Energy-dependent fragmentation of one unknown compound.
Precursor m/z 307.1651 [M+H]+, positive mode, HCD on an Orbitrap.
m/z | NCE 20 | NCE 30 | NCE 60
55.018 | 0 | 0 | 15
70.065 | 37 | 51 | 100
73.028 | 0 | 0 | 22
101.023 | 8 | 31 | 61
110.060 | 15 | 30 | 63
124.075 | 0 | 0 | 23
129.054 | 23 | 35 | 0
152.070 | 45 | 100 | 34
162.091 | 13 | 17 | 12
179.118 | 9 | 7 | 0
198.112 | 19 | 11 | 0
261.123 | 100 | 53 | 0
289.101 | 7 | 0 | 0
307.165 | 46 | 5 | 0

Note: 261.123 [C14H17N2O3+] is the top peak at low CE, replaced by 70.065 [C4H8N+] once the energy is high.
FRAGMENTS: 261.123 C14H17N2O3+, 198.112 C10H16NO3+, 162.091 C10H12NO+, 152.070 C8H10NO2+, 129.054 C6H9O3+, 124.075 C7H10NO+, 110.060 C6H8NO+, 101.023 C4H5O3+
FORMULA: C16H22N2O4
SMILES: CCOC(=O)CCC(=O)N1CCC(Oc2ccc(C)cn2)C1
